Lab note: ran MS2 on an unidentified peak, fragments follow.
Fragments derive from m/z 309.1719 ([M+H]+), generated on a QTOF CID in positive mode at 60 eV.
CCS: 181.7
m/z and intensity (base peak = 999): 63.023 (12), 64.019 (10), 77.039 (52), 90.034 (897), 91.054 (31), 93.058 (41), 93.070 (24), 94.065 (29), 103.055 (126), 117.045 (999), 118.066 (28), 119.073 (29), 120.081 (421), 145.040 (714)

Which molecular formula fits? C18H20N4O. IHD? 11. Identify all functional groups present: amide, tertiary amine, benzene ring, pyrazole. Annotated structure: CN(C)CCc1ccc(NC(=O)c2cccc3cn[nH]c23)cc1.
